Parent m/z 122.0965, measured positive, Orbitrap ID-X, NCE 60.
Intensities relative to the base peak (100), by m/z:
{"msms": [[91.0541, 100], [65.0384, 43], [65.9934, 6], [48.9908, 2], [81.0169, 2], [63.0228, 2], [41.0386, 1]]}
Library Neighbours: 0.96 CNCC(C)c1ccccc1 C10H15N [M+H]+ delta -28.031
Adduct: [M+H]+
Formula: C8H11N
Precursor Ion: C8H12N+
Fragments: 91.0541 C7H7+
Groups: secondary amine; benzene ring
Smiles: CNCc1ccccc1
Name: N-methylbenzylamine
